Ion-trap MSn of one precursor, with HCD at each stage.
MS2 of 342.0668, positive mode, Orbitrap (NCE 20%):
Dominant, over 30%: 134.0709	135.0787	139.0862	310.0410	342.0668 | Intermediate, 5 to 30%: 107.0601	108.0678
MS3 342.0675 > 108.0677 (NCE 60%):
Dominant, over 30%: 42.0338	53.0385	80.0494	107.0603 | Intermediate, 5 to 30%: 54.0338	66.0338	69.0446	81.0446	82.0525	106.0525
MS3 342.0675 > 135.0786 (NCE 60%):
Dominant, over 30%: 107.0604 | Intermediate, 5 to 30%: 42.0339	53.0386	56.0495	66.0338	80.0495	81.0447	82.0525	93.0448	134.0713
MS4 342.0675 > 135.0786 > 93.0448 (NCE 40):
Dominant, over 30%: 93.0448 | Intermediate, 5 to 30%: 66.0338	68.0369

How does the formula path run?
C14H17ClN3O3S+ -(C8H9ClNO3S)-> C6H8N2+
C14H17ClN3O3S+ -(C7H8ClO3S)-> C7H9N3+ -(C2H4N)-> C5H5N2+
Ion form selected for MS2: [M+H]+
Write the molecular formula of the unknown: C14H16ClN3O3S
Structure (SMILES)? COC1(c2nccn2C)CN(S(=O)(=O)c2cccc(Cl)c2)C1
